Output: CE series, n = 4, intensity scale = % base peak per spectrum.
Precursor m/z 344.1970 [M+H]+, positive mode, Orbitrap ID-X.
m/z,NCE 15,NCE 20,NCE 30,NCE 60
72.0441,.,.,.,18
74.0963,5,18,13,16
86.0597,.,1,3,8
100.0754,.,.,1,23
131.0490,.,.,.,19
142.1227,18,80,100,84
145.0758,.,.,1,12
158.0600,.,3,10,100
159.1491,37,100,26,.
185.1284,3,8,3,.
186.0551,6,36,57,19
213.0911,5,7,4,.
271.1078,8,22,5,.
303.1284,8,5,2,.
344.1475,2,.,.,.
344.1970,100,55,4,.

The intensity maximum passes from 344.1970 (C19H26N3O3+) at low energy to 158.0600 (C10H8NO+) at high energy.
Formula	C19H25N3O3
Smiles	c12ccccc1cc(CC(=O)NCCCC(=O)N(CC)CC)[nH]c2=O
